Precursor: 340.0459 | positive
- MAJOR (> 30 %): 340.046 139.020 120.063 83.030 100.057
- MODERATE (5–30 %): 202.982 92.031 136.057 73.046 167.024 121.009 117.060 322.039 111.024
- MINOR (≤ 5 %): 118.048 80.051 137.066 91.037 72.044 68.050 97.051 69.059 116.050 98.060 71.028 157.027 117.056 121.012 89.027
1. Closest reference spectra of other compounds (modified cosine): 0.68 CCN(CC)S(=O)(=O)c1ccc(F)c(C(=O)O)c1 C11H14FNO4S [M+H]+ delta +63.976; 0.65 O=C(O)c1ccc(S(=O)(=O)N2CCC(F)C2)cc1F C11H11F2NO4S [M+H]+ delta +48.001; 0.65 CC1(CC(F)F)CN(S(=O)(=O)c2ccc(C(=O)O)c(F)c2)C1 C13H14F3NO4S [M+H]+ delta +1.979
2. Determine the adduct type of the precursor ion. [M+H]+
3. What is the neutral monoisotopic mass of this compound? 339.0388
4. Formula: C12H12F3NO5S
5. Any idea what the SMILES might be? O=C(O)c1ccc(S(=O)(=O)N2CCC(O)C(F)(F)C2)cc1F
6. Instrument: Bruker timsTOF Pro 2
7. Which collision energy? stepped 20/40/60 eV
8. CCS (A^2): 167.9
